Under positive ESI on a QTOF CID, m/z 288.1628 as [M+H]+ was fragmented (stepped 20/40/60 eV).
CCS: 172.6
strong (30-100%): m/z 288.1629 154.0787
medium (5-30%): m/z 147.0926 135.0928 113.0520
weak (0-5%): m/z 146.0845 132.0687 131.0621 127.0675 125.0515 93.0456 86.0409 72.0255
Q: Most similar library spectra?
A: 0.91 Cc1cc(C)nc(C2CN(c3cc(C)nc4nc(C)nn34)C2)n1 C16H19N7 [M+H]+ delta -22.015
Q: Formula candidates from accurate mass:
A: C14H25NO3S (0.0 ppm), C12H19F2N5O (-0.8 ppm), C15H18FN5 (+3.1 ppm), C11H24ClF2N3O (-7.2 ppm); 13 CHNOPSFCl formulas within 10 ppm
Q: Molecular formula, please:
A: C15H18FN5
Q: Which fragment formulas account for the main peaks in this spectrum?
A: 154.0787 C7H9FN3+, 147.0926 C9H11N2+, 135.0928 C8H11N2+, 113.0520 C5H6FN2+
Q: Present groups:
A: pyrimidine, aryl fluoride
Q: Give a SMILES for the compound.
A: Cc1cc(C)nc(C2CN(c3nc(C)nc(C)c3F)C2)n1
